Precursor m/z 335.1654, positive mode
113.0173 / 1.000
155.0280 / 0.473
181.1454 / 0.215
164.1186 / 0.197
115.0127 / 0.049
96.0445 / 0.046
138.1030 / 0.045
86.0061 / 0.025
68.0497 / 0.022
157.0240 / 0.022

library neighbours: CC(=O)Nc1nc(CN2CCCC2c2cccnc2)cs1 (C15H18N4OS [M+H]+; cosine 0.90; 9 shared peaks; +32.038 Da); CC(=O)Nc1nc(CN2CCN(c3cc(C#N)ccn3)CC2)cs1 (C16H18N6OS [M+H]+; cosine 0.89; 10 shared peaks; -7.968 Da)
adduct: [M+H]+
candidate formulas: C19H23FO4 (+0.3 ppm), C15H22N6OS (+1.6 ppm), C20H24F2S (+4.3 ppm), C17H23ClN4O (+6.2 ppm); 43 CHNOPSFCl formulas within 10 ppm
formula: C15H22N6OS
precursor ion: C15H23N6OS+
fragments: 181.1454 C9H17N4+; 155.0280 C6H7N2OS+; 113.0173 C4H5N2S+
smiles: CC(=O)Nc1nc(CNC2CCc3nc(C(C)C)nn3C2)cs1
instrument: Bruker timsTOF Pro 2
collision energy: 40 eV
ccs: 172.5
